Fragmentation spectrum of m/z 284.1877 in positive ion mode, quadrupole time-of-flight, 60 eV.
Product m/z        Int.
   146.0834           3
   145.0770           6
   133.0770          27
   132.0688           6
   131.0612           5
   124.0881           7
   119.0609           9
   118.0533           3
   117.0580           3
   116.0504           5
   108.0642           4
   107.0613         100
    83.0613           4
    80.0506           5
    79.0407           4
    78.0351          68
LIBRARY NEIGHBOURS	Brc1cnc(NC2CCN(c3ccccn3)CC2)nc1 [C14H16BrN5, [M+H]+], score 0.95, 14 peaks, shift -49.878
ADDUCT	[M+H]+
NEUTRAL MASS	283.1797
FORMULA	C16H21N5
FRAGMENTS	145.0770 C9H9N2+; 133.0770 C8H9N2+; 132.0688 C8H8N2+; 131.0612 C8H7N2+; 124.0881 C6H10N3+; 119.0609 C7H7N2+; 107.0613 C6H7N2+; 78.0351 C5H4N+
SMILES	Cc1cc(NC2CCN(c3ccccn3)CC2)nc(C)n1
NAME	2,6-dimethyl-N-[1-(pyridin-2-yl)piperidin-4-yl]pyrimidin-4-amine
